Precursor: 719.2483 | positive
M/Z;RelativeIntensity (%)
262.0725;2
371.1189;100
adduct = [2M+Na]+
neutral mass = 348.1285
formula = C18H18F2N2O3
instrument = Bruker timsTOF Pro 2
collision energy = 20/40/60 eV combined
ccs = 245.7
